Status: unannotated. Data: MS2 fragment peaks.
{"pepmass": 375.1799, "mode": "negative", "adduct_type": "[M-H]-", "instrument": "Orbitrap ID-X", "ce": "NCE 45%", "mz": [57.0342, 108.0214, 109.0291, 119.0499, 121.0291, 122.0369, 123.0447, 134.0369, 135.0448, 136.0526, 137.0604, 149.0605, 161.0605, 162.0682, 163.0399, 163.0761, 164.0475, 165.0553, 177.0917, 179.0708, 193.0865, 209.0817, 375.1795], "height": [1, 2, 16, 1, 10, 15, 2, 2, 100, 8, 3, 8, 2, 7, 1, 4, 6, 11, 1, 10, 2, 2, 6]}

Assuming [M-H]-, what neutral mass results? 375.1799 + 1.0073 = 376.1872 Da.
32 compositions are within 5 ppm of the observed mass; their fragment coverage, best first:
C14H25FN6O5 +0.3 ppm, 100%
C15H29N4O5P -1.0 ppm, 100%
C19H27F3O4 +2.7 ppm, 100%
C17H24N6O4 +3.4 ppm, 100%
C21H28O6 -3.8 ppm, 100%
Parsimony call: C21H28O6 (-3.8 ppm, RDBE 8) beats C19H27F3O4, which covers the fragments equally but needs more heteroatom kinds.
Fragment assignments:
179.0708 C10H11O3-, loss of C11H16O3
165.0553 C9H9O3-, loss of C12H18O3
149.0605 C9H9O2-, loss of C12H18O4
135.0448 C8H7O2-, loss of C13H20O4
122.0369 C7H6O2-, loss of C14H21O4
121.0291 C7H5O2-, loss of C14H22O4
109.0291 C6H5O2-, loss of C15H22O4
Identification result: 1,7-bis(4-hydroxy-3-methoxyphenyl)heptane-3,5-diol (C21H28O6) with SMILES C(O)(CCc1ccc(O)c(OC)c1)CC(O)CCc1ccc(O)c(OC)c1.
Which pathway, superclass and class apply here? Shikimates and Phenylpropanoids / Diarylheptanoids / Linear diarylheptanoids
Taxonomic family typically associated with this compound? Zingiberaceae
